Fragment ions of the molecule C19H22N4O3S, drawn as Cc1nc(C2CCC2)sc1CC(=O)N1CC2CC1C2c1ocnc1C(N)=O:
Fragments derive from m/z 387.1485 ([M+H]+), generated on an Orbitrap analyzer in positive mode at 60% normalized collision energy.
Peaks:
HIGH (> 30 %)	138.0378 [C7H8NS+], 139.0457 [C7H9NS+], 151.0509 [C7H7N2O2+], 152.0349, 166.0330 [C8H8NOS+]
MID (5–30 %)	80.0497 [C5H6N+], 96.0447 [C5H6NO+], 108.0448 [C6H6NO+], 124.0398, 133.0892, 134.0241 [C7H4NO2+], 149.0427 [C9H9S+]
